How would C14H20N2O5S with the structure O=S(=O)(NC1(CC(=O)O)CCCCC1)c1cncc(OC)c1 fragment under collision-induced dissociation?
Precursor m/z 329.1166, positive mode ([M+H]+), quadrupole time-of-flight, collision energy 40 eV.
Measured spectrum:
intense [over 30%] | 189.034
moderate [5 to 30%] | 109.053 [C6H7NO+]	126.056 [C6H8NO2+]	133.046	191.031
faint [up to 5%] | 108.045 [C6H6NO+]
